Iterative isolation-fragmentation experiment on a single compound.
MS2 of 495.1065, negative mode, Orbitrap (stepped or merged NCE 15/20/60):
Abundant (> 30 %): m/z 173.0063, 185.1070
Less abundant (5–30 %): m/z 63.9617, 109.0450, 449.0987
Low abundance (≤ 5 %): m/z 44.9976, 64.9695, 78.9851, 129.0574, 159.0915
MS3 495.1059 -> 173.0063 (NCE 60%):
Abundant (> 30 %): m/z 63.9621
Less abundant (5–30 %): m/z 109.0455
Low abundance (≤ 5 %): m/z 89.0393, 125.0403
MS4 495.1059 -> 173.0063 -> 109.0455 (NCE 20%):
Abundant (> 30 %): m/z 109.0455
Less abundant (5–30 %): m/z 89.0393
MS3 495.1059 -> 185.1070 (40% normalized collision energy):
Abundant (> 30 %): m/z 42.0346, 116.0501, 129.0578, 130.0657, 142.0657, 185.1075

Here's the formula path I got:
C22H24FN2O6S2- -(C10H11FO6S2)-> C12H13N2-
1. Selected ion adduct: [M+HCOO]-
2. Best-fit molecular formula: C21H23FN2O4S2
3. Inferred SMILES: Cc1cc(S(=O)(=O)C2CS(=O)(=O)CC2NCCc2c[nH]c3ccccc23)ccc1F
